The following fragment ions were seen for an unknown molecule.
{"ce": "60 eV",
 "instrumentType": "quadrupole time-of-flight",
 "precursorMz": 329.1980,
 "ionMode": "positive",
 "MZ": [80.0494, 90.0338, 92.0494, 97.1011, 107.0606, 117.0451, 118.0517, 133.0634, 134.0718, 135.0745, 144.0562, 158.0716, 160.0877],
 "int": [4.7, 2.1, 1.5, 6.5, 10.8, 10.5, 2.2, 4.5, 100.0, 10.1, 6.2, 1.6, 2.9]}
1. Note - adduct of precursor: [M+H]+
2. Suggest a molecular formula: C18H24N4O2
3. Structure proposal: CC(NC(=O)CC1CCCCC1)C(=O)Nc1cccc2[nH]cnc12
